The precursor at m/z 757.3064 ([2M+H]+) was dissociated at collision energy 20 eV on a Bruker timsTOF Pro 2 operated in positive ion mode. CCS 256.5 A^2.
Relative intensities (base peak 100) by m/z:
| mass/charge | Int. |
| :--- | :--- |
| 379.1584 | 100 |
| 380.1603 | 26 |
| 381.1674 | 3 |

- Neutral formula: C18H20F2N4O3
- Best-matching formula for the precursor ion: C36H41F4N8O6+
